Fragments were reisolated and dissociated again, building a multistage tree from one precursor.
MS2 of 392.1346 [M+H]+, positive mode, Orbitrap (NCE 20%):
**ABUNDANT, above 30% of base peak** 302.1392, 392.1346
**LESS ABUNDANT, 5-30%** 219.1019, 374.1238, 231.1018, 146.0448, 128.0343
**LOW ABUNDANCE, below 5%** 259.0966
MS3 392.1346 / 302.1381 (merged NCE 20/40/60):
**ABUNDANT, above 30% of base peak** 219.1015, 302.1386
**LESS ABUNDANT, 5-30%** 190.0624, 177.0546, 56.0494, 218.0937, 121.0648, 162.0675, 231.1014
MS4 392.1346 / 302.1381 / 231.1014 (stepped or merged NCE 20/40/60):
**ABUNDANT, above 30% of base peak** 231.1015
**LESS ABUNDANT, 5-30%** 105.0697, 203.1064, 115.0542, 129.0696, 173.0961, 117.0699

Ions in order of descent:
C19H22NO8+, minus C2H2O4 gives C17H20NO4+, minus C3H5NO gives C14H15O3+
FORMULA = C19H21NO8
NAME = EiM07-16913
SMILES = C(Oc1ccc2c(CCC)cc(=O)oc2c1C)C(=O)NC(CC(=O)O)C(=O)O
